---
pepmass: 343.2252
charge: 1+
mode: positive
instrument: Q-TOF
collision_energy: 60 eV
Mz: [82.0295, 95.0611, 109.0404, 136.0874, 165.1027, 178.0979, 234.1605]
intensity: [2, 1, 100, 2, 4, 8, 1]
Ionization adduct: [M+H]+
So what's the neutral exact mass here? 342.2168
MolecularFormula: C18H26N6O
Which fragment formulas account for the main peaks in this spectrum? 178.0979 C9H12N3O+, 165.1027 C9H13N2O+, 109.0404 C5H5N2O+
Substructures: amide; piperazine; pyrazole; pyrimidine
Annotated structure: N1(C(=O)c2cnn(CC(C)C)c2C)CCN(c2ccnc(C)n2)CC1
